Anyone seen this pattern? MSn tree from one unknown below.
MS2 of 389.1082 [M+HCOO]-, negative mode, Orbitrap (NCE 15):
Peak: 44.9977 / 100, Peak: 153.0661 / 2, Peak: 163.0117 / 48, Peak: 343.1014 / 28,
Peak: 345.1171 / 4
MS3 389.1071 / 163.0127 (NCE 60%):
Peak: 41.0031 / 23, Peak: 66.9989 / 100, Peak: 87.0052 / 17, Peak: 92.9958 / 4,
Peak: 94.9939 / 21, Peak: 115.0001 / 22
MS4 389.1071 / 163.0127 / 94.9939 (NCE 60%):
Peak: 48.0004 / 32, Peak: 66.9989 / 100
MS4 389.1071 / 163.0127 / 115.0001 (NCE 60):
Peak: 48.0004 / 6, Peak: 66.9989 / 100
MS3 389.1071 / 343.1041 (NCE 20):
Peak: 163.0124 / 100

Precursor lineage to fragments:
C15H16F3N4O5-, minus C10H14N2O4 gives C5H2F3N2O-, minus FHN2 gives C5HF2O-
C15H16F3N4O5-, minus CH2O2 gives C14H14F3N4O3-
Chemical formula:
C14H15F3N4O3
2D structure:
Cc1noc(C)c1CC(=O)NCCn1nc(C(F)(F)F)ccc1=O
